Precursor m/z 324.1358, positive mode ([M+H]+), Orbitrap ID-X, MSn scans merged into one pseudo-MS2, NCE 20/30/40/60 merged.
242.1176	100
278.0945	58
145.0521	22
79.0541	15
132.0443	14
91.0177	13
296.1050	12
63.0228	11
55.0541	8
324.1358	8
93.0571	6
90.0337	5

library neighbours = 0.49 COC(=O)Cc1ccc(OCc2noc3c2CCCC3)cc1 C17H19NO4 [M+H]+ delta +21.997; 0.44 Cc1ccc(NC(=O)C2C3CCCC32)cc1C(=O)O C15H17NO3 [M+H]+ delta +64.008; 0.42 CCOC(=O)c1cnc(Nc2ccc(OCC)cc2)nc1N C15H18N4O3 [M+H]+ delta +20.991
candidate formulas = C15H24ClF2NS (-0.3 ppm), C16H22NO4P (-0.4 ppm), C17H22ClNO3 (-0.9 ppm), C11H23ClN5O2P (+2.3 ppm), C18H17F4N (-3.7 ppm); 22 CHNOPSFCl formulas within 5 ppm
formula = C17H22ClNO3
smiles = CCOC(=O)c1ccc(Cl)c(NC(=O)CCC2CCCC2)c1
